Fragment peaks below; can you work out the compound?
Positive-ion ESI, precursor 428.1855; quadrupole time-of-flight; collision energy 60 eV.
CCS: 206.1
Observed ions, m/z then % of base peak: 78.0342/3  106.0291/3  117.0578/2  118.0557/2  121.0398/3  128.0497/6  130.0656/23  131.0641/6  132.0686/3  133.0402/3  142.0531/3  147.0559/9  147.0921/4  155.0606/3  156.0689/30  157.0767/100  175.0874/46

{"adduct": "[M+H]+", "formula": "C22H26ClN5O2", "smiles": "O=C(CN1CCN(C(=O)c2cccnc2N2CCCC2)CC1)Nc1ccccc1Cl"}
